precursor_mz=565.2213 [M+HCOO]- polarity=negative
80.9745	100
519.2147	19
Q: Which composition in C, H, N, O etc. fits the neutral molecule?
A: C28H37ClO7
Q: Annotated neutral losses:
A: CH2O2 (formic acid from the adduct) to 519.2147
Q: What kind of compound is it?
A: Steroids and steroid derivatives / Pregnane steroids
Q: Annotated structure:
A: CCC(=O)OCC(=O)C1(OC(=O)CC)C(C)CC2C3CCC4=CC(=O)C=CC4(C)C3(Cl)C(O)CC21C
Q: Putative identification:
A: Beclomethasone dipropionate
Q: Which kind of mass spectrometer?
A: Orbitrap ID-X
Q: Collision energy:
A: 15% (normalized)
